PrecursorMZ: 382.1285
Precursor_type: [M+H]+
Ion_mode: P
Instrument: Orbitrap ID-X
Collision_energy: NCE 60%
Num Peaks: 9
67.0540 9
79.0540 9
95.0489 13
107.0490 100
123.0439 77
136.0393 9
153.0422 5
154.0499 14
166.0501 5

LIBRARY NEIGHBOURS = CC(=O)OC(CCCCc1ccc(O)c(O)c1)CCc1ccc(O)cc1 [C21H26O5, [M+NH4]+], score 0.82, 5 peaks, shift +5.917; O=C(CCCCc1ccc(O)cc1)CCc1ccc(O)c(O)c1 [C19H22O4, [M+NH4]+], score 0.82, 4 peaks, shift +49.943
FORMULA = C21H19NO6
FRAGMENTS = 154.0499 C7H8NO3+; 123.0439 C7H7O2+; 107.0490 C7H7O+
CLASS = Benzene and substituted derivatives / Phenylmethylamines
GROUPS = carboxylic acid, phenol, aniline nitrogen, benzene ring
SMILES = O=C(O)c1cc(N(Cc2ccccc2O)Cc2cc(O)ccc2O)ccc1O
NAME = Lavendustin A
